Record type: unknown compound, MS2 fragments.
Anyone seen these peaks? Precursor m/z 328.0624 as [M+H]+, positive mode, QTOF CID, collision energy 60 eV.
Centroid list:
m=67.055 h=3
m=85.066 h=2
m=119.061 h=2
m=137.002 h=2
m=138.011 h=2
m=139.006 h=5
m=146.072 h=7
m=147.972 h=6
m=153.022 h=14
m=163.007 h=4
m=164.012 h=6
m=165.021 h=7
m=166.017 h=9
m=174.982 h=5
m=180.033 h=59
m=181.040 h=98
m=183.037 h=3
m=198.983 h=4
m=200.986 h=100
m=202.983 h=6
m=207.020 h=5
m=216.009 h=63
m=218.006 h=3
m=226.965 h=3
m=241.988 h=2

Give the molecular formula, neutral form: C14H15Cl2N3O2
Elucidated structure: Cn1c(NC(=O)C2CCOCC2)nc2cc(Cl)c(Cl)cc21
